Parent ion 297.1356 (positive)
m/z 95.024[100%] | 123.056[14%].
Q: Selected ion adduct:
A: [M+H]+
Q: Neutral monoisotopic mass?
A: 296.1273
Q: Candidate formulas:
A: C14H21N2O3P (-2.2 ppm), C8H18ClFN8O (+2.4 ppm), C16H16N4O2 (+3.4 ppm), C11H17ClN8 (+6.3 ppm); 29 CHNOPSFCl formulas within 10 ppm
Q: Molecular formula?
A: C16H16N4O2
Q: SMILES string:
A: CCn1cc(C(=O)Nc2cc(-c3ncco3)ccc2C)cn1
Q: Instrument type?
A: Bruker timsTOF Pro 2
Q: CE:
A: 60 eV
Q: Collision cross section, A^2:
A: 175.7
